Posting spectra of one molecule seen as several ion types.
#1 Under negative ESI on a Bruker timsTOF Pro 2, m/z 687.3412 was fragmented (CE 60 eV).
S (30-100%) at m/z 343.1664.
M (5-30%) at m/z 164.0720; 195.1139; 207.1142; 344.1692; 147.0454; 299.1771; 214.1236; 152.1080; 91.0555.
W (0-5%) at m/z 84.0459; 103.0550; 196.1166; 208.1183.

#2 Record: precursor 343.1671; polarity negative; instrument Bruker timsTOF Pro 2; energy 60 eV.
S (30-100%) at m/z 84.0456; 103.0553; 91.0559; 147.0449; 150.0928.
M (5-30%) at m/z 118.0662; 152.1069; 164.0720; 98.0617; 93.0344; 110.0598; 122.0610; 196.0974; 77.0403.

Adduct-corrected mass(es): 344.1742 from 687.3412 as [2M-H]-, 344.1744 from 343.1671 as [M-H]-.
What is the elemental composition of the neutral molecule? C19H24N2O4. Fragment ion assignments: from the [M-H]- precursor, 150.0928 C9H12NO-, 147.0449 C9H7O2-, 103.0553 C8H7-, 91.0559 C7H7-, 84.0456 C4H6NO-. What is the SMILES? O=C(NC(Cc1ccccc1)C(=O)O)C1CCN(C(=O)C2CC2)CC1.
